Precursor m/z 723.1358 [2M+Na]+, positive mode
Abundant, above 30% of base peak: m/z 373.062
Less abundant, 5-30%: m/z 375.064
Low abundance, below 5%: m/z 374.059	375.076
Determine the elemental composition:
C16H15FN2O4S
MS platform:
Bruker timsTOF Pro 2
Energy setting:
20 eV
CCS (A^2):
235.5
